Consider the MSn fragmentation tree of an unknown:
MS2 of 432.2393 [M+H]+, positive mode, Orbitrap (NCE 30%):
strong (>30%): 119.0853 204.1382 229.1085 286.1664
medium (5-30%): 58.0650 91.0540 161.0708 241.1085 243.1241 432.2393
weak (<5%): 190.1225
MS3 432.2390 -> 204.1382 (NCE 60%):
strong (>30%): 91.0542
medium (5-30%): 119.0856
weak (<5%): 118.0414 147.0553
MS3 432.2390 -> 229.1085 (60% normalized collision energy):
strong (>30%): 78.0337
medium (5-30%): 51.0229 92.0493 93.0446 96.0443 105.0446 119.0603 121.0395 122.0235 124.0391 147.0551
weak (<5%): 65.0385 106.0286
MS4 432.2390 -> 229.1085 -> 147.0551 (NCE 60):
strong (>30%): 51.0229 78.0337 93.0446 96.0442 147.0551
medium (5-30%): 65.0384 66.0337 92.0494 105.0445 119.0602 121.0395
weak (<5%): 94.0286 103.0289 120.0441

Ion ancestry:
C25H30N5O2+ -(C12H12N4O)-> C13H18NO+
C25H30N5O2+ -(C13H17NO)-> C12H13N4O+
Formula	C25H29N5O2
Name	1-{4-[3-(3-CYCLOPROPYL-1,2,4-OXADIAZOL-5-YL)PYRIDIN-2-YL]-1,4-DIAZEPAN-1-YL}-2-PHENYLBUTAN-1-ONE
Smiles	CCC(C(=O)N1CCCN(c2ncccc2-c2nc(C3CC3)no2)CC1)c1ccccc1
